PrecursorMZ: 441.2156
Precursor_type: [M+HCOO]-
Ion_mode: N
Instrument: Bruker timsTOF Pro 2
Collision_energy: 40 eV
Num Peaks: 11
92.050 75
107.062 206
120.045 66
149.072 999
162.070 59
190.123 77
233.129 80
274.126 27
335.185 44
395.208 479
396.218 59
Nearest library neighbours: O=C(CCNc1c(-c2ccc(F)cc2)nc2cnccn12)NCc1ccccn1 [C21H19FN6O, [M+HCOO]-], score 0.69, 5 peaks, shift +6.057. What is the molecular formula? C22H28N4O3. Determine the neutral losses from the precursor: CH2O2 (formic acid from the adduct) to 395.208. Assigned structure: C12(c3nnc(C)o3)CCC1CCN2C(=O)c1ccc(C(=O)NCC(C)(C)C)cc1.
